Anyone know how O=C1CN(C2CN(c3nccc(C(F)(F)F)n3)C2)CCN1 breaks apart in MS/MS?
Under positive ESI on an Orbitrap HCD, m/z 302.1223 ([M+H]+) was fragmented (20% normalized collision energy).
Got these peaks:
m_z = np.array([97.076, 111.091, 113.071, 139.086, 202.059, 274.128, 302.122])
ab = np.array([45, 65, 49, 28, 30, 100, 63])
ion = ["C5H9N2+", "C6H11N2+", "C5H9N2O+", "C7H11N2O+", "C8H7F3N3+", "C11H15F3N5+", "C12H15F3N5O+"]
